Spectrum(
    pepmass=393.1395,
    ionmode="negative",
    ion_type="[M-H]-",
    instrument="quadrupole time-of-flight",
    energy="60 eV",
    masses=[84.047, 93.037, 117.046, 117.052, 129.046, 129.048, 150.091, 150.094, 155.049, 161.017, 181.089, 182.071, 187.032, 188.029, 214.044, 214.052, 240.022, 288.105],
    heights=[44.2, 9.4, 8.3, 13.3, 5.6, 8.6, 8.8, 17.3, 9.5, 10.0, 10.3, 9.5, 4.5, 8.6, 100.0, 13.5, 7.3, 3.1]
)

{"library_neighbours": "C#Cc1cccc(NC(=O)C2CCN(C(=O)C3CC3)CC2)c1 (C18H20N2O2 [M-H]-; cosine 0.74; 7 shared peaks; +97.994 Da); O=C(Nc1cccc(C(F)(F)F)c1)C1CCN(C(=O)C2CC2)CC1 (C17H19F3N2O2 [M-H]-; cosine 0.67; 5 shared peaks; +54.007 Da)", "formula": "C21H22N4O2S", "fragments": "240.022 C12H6N3OS-, 214.044 C11H8N3S-, 155.049 C11H7O-, 150.091 C9H12NO-, 84.047 C4H6NO-", "rdbe": "13", "smiles": "N1(C(=O)C2CC2)CCC(C(=O)Nc2ccc(-c3cn4ccsc4n3)cc2)CC1", "name": "1-cyclopropanecarbonyl-N-(4-{imidazo[2,1-b][1,3]thiazol-6-yl}phenyl)piperidine-4-carboxamide"}
